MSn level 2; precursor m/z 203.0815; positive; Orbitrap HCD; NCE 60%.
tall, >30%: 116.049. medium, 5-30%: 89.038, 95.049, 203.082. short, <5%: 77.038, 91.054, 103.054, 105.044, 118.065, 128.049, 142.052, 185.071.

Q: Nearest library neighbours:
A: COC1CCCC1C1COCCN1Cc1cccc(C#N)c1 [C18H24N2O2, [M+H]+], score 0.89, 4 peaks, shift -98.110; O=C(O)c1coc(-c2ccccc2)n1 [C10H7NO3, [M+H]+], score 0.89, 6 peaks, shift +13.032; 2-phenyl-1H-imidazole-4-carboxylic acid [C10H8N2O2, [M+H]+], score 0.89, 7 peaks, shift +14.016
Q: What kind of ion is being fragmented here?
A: [M+H]+
Q: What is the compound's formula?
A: C11H10N2O2
Q: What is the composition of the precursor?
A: C11H11N2O2+
Q: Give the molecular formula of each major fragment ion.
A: 185.071 C11H9N2O+; 142.052 C9H6N2+
Q: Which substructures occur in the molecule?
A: carboxylic acid; benzene ring; pyrazole
Q: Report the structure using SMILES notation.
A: Cn1nc(C(=O)O)cc1-c1ccccc1
